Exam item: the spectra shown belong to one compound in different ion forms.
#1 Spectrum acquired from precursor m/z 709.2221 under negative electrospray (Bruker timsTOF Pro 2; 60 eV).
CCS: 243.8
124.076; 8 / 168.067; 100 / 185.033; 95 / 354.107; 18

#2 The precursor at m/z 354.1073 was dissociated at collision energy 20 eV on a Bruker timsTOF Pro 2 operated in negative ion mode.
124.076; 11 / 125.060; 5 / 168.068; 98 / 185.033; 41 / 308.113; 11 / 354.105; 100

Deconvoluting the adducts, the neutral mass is 355.1147 from 709.2221 as [2M-H]-; 355.1146 from 354.1073 as [M-H]-.
- Molecular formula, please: C16H16F3N3O3
- Major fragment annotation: from the [M-H]- precursor, 185.033 C8H4F3N2-; 168.068 C8H10NO3-; 125.060 C7H9O2-; 124.076 C7H10NO-
- SMILES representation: O=C(NC1CCC(C(=O)O)CC1)c1c(C(F)(F)F)nc2ccccn12
